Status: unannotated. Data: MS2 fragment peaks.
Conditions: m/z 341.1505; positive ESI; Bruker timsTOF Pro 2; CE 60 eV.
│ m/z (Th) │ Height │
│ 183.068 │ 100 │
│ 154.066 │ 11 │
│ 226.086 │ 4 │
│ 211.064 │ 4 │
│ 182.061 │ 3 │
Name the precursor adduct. [M+H]+
Neutral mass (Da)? 340.1423
PRECURSOR_FORMULA: C19H21N2O4+
Fragment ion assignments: 226.086 C14H12NO2+, 211.064 C13H9NO2+, 183.068 C12H9NO+, 154.066 C11H8N+
Which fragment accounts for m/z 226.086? C14H12NO2+
The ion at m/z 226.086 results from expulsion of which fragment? C5H9NO2
What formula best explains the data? C19H20N2O4
Unsaturation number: 11
What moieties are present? carboxylic acid, amide, methoxy, aniline nitrogen, benzene ring, pyrrolidine
SMILES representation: c1ccc(Nc2cccc(OC)c2)c(C(=O)N2CCC(C(=O)O)C2)c1
